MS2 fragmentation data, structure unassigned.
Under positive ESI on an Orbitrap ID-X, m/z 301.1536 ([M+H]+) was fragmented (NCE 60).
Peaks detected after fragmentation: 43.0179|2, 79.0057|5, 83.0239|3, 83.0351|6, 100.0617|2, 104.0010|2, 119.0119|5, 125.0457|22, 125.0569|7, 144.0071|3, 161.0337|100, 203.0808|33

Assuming [M+H]+, what neutral mass results? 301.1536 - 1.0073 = 300.1463 Da.
Elemental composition C12H21ClN6O (-0.7 ppm, RDBE 5), picked from 16 formulas within 5 ppm.
Interpretation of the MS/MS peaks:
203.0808 C6H12ClN6+, loss of C6H10O
83.0239 C3H3N2O+, loss of C9H19ClN4
Pretty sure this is CCCCN(NC(C)=O)c1nc(Cl)nc(NC(C)C)n1 - formula checks out as C12H21ClN6O.
